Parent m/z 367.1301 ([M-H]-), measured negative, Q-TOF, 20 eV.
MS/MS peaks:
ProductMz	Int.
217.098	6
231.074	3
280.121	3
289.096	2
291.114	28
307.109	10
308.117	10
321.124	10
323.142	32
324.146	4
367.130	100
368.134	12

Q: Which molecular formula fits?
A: C20H20N2O5
Q: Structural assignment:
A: COc1ccc(C(=O)N2CCCC2)cc1NC(=O)c1cccc(C(=O)O)c1
